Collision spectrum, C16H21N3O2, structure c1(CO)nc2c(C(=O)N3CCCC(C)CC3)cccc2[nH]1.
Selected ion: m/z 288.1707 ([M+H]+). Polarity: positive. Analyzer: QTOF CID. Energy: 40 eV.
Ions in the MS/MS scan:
102.034:3[C7H4N+] 129.045:9[C8H5N2+] 157.040:100[C9H5N2O+] 175.051:45[C9H7N2O2+]
